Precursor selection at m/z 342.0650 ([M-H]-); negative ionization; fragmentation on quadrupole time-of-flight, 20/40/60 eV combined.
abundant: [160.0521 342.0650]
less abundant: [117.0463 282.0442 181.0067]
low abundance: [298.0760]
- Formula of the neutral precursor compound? C17H14ClN3O3
- Groups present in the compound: carboxylic acid; amide; benzene ring; pyrazole; aryl chloride
- Structure, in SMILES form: c12ccc(C(=O)NC(CC(=O)O)c3cccc(Cl)c3)cc1cn[nH]2
